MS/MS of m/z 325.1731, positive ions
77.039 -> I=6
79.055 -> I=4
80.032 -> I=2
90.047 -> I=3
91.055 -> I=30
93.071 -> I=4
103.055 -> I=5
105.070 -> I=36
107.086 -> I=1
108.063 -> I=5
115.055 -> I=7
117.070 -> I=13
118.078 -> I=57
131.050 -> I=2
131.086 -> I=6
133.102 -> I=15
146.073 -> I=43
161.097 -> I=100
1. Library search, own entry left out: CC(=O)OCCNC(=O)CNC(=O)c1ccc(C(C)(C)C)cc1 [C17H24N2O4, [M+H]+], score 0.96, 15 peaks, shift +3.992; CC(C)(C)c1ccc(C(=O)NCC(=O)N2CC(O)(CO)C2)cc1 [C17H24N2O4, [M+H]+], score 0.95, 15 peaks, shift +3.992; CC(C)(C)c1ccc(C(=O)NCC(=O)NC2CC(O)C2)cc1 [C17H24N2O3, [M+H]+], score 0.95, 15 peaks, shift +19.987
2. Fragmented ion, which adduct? [M+H]+
3. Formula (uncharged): C17H22F2N2O2
4. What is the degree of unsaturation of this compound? 7
5. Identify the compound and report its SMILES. CC(C)(C)c1ccc(C(=O)NCC(=O)N2CCC2C(F)F)cc1
6. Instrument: Bruker timsTOF Pro 2
7. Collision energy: 60 eV
8. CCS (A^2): 255.1
